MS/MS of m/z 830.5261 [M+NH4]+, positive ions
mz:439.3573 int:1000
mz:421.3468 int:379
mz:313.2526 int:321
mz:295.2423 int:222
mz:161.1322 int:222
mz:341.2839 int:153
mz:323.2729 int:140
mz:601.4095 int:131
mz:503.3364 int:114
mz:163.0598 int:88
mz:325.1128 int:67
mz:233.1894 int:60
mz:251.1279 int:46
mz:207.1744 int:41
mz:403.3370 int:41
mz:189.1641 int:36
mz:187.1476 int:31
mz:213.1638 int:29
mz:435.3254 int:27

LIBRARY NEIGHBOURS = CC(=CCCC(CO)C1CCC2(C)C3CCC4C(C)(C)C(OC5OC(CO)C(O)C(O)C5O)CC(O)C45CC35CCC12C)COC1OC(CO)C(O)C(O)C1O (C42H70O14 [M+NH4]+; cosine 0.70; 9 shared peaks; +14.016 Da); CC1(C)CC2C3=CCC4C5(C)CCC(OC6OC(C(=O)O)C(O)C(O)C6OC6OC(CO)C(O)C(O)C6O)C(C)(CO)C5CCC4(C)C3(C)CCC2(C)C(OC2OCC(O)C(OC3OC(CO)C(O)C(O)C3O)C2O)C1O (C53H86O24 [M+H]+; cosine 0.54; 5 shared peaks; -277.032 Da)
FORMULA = C43H72O14
FRAGMENTS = 601.4095 C36H57O7+; 439.3573 C30H47O2+; 421.3468 C30H45O+; 341.2839 C24H37O+; 323.2729 C24H35+; 313.2526 C22H33O+; 295.2423 C22H31+; 161.1322 C12H17+
NP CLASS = Terpenoids / Triterpenoids
GROUPS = alcohol, methoxy, glycoside, steroid-type tetracycle
SMILES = COC1C=C2C(CCC(OC3OC(CO)C(O)C(O)C3O)C2(C)C)C2(C)CCC3(C)C(C(C)C(O)C(C=C(C)C)OC4OC(CO)C(O)C(O)C4O)CCC3(C)C12
NAME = Karaviloside V
INSTRUMENT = Orbitrap ID-X
COLLISION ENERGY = NCE 15
